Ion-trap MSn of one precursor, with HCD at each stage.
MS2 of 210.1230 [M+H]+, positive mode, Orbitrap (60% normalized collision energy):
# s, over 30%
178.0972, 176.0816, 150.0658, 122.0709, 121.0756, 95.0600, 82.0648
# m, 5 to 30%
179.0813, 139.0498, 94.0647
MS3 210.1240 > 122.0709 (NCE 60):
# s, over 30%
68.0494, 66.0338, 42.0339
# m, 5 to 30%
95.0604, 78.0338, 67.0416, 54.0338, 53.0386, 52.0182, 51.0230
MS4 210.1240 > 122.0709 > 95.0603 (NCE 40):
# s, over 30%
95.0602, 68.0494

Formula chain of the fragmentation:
C10H16N3O2+ -(C4H8O2)-> C6H8N3+ -(CHN)-> C5H7N2+
{"formula": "C10H15N3O2", "smiles": "COC(=O)c1cnc(C2CCNCC2)[nH]1"}
